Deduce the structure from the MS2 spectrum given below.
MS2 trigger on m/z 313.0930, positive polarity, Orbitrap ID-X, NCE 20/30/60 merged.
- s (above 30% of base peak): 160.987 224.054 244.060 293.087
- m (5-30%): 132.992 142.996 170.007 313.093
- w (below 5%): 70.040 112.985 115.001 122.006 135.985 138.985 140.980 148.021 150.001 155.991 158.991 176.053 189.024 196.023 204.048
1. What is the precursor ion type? [M+H]+
2. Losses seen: FH (hydrogen fluoride) to 293.087
3. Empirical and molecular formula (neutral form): C13H14F2N4OS
4. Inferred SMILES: FC(F)c1sccc1C(=O)N1CCCC(n2cncn2)C1
